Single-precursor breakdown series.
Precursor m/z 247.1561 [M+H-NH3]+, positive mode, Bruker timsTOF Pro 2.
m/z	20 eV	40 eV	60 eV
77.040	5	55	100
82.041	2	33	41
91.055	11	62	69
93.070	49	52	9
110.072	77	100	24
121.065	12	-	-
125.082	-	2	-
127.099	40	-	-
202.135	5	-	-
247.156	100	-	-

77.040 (C6H5+) becomes the base peak at high energy, while 247.156 (C13H19N4O+) holds that role at low energy.
1. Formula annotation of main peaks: 127.099 C5H11N4+, 121.065 C8H9O+, 110.072 C5H8N3+, 93.070 C7H9+, 91.055 C7H7+, 82.041 C3H4N3+, 77.040 C6H5+
2. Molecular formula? C13H21N5O
3. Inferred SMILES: c1nn(CC)nc1CNC(=O)C1CC2CC(N)C2C1
